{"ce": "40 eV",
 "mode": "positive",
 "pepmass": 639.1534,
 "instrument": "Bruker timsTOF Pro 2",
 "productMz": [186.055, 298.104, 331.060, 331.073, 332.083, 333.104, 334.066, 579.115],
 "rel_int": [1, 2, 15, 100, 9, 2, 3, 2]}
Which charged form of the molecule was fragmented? [2M+Na]+. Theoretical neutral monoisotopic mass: 308.0831. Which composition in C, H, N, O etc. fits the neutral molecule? C14H16N2O4S. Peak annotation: 331.073 C14H16N2NaO4S+. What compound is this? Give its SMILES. COc1ccc(-c2nnc(SC3CCOC3)o2)cc1OC.
